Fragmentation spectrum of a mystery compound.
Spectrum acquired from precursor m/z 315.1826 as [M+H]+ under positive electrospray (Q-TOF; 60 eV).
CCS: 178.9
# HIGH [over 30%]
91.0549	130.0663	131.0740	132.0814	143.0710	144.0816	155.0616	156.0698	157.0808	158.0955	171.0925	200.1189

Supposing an [M+H]+ ion, M works out to 315.1826 - 1.0073 = 314.1753 Da.
27 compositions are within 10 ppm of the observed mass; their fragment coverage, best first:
C17H22N4O2 +3.3 ppm, 89%
C10H19FN10O +8.2 ppm, 77%
C22H22N2 -9.5 ppm, 75%
C8H24FN8O2P +3.0 ppm, 73%
Best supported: C17H22N4O2, mass error +3.3 ppm, RDBE 9.
With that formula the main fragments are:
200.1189 C12H14N3+, loss of C5H9NO2
171.0925 C11H11N2+, loss of C6H12N2O2
156.0698 C10H8N2+, loss of C7H15N2O2
155.0616 C10H7N2+, loss of C7H16N2O2
91.0549 C7H7+, loss of C10H16N4O2
Fragmentation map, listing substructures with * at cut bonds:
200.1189 *CNc1cc(C)n(-c2ccc(C)cc2)n1
171.0925 *c1cc(C)n(-c2ccc(C)cc2)n1
91.0549 *c1ccc(C)cc1
On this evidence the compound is 2-{[5-methyl-1-(4-methylphenyl)-1H-pyrazol-3-yl]amino}-1-(morpholin-4-yl)ethan-1-one (C17H22N4O2), SMILES C1CN(C(=O)CNc2cc(C)n(-c3ccc(C)cc3)n2)CCO1.
